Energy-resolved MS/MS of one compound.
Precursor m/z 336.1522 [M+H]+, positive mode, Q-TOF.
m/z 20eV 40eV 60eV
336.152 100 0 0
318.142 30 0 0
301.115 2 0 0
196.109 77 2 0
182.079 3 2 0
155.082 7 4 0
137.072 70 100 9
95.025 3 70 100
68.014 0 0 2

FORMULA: C17H19F2N3O2
SMILES: CC(C)n1cnc(C(=O)N2CC(O)CC2c2cc(F)ccc2F)c1
